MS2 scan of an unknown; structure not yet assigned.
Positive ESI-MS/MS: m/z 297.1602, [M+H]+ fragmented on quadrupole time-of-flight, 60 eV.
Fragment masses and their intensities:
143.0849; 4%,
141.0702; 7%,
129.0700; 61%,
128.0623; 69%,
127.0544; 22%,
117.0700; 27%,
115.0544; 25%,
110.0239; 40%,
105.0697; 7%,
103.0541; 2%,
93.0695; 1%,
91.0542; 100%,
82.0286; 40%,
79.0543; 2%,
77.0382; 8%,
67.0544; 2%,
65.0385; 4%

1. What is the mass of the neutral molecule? 296.1525
2. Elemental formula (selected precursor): C18H21N2O2+
3. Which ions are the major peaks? 129.0700 C10H9+; 128.0623 C10H8+; 110.0239 C5H4NO2+; 91.0542 C7H7+; 82.0286 C4H4NO+
4. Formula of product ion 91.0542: C7H7+
5. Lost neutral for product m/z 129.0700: C8H12N2O2
6. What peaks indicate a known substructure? 77.0382 = phenyl
7. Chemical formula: C18H20N2O2
8. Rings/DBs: 10
9. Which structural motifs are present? amide; benzene ring
10. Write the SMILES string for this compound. O=C(Cc1ccon1)N1CC2CCCCC21c1ccccc1
